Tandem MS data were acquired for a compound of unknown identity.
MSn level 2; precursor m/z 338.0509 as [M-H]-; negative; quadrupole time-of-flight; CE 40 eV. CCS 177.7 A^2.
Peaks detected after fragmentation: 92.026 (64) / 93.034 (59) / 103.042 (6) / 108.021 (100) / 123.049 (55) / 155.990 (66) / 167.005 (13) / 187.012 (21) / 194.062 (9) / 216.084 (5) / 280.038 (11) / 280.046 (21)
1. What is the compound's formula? C15H14FNO5S
2. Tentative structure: Cc1ccc(F)c(NS(=O)(=O)c2ccc(OCC(=O)O)cc2)c1
